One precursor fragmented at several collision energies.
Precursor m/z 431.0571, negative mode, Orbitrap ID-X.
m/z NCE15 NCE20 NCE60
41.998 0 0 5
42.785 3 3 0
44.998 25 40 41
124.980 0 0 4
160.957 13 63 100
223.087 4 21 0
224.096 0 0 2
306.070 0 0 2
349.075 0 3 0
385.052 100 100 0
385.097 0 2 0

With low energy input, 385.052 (C20H15Cl2N2O2-) is the prominent product ion; with high energy input, 160.957 (C6H3Cl2O-) is.
ADDUCT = [M+HCOO]-
FRAGMENTS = 385.052 C20H15Cl2N2O2-; 223.087 C14H11N2O-; 160.957 C6H3Cl2O-
FORMULA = C20H16Cl2N2O2
NAME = 4-[(2,5-dichlorophenoxy)methyl]-N-(pyridin-2-ylmethyl)benzamide
SMILES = O=C(NCc1ccccn1)c1ccc(COc2cc(Cl)ccc2Cl)cc1
